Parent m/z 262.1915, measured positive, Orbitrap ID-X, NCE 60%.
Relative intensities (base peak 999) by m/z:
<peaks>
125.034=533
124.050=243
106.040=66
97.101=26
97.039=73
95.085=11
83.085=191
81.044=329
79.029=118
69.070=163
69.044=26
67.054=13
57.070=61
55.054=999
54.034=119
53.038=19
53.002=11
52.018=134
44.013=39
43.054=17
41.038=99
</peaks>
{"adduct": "[M+H]+", "neutral_mass": "261.1841", "precursor_ion": "C15H24N3O+", "formula": "C15H23N3O", "groups": "amide", "smiles": "C1CCCC(CCC(C)NC(=O)c2cccnn2)C1"}
